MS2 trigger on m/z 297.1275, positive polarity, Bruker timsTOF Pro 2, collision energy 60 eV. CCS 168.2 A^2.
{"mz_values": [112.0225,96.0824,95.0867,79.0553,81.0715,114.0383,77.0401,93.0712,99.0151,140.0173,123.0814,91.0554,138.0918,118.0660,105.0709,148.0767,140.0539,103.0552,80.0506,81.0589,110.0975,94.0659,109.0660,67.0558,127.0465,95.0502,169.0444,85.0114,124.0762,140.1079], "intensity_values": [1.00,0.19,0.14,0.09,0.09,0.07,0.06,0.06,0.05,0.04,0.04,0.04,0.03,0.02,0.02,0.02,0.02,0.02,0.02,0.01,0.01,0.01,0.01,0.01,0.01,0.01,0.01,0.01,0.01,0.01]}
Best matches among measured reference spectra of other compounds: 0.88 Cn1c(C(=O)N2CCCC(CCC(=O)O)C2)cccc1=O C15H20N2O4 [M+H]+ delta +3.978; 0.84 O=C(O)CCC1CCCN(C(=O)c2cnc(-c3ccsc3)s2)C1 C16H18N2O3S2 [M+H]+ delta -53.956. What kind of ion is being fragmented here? [M+H]+. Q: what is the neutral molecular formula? C14H20N2O3S. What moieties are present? carboxylic acid; amide; piperidine; thiazole. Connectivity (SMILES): CCc1ncc(C(=O)N2CCCC(CCC(=O)O)C2)s1. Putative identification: 3-[1-(2-ethyl-1,3-thiazole-5-carbonyl)piperidin-3-yl]propanoic acid.
